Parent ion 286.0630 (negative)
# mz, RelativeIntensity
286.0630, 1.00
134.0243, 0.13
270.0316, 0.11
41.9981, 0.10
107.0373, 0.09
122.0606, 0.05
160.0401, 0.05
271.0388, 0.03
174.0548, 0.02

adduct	[M-H]-
formula	C16H14ClNO2
fragments	270.0316 C15H9ClNO2-, 160.0401 C9H6NO2-, 134.0243 C7H4NO2-, 122.0606 C7H8NO-, 107.0373 C6H5NO-, 41.9981 CNO-
diagnostic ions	41.9981 = cyanate
rdbe	10
groups	amide, methoxy, benzene ring, aryl chloride
smiles	COc1cccc(NC(=O)C=Cc2ccc(Cl)cc2)c1
instrument	Orbitrap ID-X
collision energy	merged NCE 20/30/60
